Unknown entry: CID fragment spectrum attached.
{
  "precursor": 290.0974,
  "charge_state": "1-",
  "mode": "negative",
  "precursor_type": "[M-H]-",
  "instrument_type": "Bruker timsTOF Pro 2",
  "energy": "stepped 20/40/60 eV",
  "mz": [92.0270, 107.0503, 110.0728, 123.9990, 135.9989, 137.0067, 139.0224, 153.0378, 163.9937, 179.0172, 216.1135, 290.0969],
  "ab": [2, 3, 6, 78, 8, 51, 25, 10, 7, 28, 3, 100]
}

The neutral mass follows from [M-H]- as 290.0974 + 1.0073 = 291.1047 Da.
Formula: C14H17N3O2S, +1.8 ppm, RDBE 8 (one of 35 candidates at 10 ppm).
Sub-formulas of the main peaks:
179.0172 C9H7O2S-, loss of C5H9N3
153.0378 C8H9OS-, loss of C6H7N3O
139.0224 C7H7OS-, loss of C7H9N3O
137.0067 C7H5OS-, loss of C7H11N3O
110.0728 C5H8N3-, loss of C9H8O2S
These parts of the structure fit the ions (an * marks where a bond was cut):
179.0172 *C(=O)CSc1ccc(OC)cc1
153.0378 *CSc1ccc(OC)cc1
139.0224 *Sc1ccc(OC)cc1
137.0067 *Sc1ccc(OC)cc1
Identified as COc1ccc(SCC(=O)Nc2cc(C)nn2C)cc1 (molecular formula C14H17N3O2S).
